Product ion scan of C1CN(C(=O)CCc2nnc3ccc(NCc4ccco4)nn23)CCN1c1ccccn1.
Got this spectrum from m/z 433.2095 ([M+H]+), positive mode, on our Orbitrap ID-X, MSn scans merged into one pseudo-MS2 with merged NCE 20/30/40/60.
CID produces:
53.0385: I = 17, 81.0333: I = 100, 148.0617: I = 7, 190.0722: I = 5, 228.0880: I = 7, 270.0985: I = 76, 433.2087: I = 26
